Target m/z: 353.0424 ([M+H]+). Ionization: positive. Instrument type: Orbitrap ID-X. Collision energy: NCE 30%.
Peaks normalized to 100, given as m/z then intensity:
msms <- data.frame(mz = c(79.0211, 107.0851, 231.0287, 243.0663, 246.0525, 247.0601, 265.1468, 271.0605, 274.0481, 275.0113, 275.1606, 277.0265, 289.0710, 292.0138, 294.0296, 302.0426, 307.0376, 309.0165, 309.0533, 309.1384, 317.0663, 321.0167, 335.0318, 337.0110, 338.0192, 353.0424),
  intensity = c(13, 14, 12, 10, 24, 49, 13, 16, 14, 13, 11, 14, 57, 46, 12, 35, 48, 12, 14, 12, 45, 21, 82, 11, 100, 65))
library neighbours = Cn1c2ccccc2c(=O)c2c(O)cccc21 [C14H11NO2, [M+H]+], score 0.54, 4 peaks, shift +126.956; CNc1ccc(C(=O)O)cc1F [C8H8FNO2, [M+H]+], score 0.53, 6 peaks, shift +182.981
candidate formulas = C15H13FN2O3S2 (-0.1 ppm), C16H13ClO7 (+0.4 ppm), C15H13O8P (+0.9 ppm), C17H12Cl2F2N2 (+1.6 ppm), C10H13F5N2O2S2 (+3.6 ppm); 78 CHNOPSFCl formulas within 5 ppm
formula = C16H13ClO7
fragments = 338.0192 C15H11ClO7+; 335.0318 C16H12ClO6+; 289.0710 C15H13O6+
neutral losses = CH3 (a methyl radical) to 338.0192, H2O (water) to 335.0318
rdbe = 10
smiles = COC1=C(Cl)C(C)(O)c2c(oc(=O)c3c(O)cc(OC)cc23)C1=O
name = (1R)-2-chloro-1,7-dihydroxy-3,9-dimethoxy-1-methylbenzo[c]chromene-4,6-dione
reported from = Rhizopycnis vagum
